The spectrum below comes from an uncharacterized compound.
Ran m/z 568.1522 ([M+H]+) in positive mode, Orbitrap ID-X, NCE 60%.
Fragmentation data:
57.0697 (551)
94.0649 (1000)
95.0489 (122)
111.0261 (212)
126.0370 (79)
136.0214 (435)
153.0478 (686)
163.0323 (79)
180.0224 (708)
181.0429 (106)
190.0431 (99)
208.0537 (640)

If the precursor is [M+H]+, then M = 568.1522 - 1.0073 = 567.1449 Da.
Candidates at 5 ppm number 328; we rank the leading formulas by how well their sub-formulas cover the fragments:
C18H30ClN9O6S2 0.0 ppm, 100%
C24H27F6N3O2S2 +0.1 ppm, 100%
C23H29N5O8S2 -1.5 ppm, 100%
Result: C23H29N5O8S2 (-1.5 ppm, RDBE 12). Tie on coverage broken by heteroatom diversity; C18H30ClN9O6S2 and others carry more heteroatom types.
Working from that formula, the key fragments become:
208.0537 C9H10N3OS+, loss of C14H20N2O7S
190.0431 C9H8N3S+, loss of C14H22N2O8S
181.0429 C8H9N2OS+, loss of C15H21N3O7S
180.0224 C7H6N3OS+, loss of C16H24N2O7S
153.0478 C7H9N2S+, loss of C16H21N3O8S
136.0214 C7H6NS+, loss of C16H24N4O8S
95.0489 C6H7O+, loss of C17H23N5O7S2
94.0649 C6H8N+, loss of C17H22N4O8S2
57.0697 C4H9+, loss of C19H21N5O8S2; butyl cation
Cleavage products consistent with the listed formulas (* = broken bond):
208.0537 *C(*)NC(=O)C(=CCC)c1csc(N)n1
181.0429 *C(=O)C(=CCC)c1csc(N)n1
180.0224 *CC=C(C(=O)N*)c1csc(N)n1
153.0478 *C(=CCC)c1csc(N)n1
Ontology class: Beta lactams
What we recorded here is Cefcapene pivoxil, with formula C23H29N5O8S2 and SMILES CCC=C(C(=O)NC1C(=O)N2C(C(=O)OCOC(=O)C(C)(C)C)=C(COC(N)=O)CSC12)c1csc(N)n1.
